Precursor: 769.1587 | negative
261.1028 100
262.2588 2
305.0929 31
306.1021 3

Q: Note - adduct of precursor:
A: [2M-H]-
Q: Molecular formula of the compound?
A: C17H15N5O4S
Q: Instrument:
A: Bruker timsTOF Pro 2
Q: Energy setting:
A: 20 eV
Q: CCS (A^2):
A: 265.2
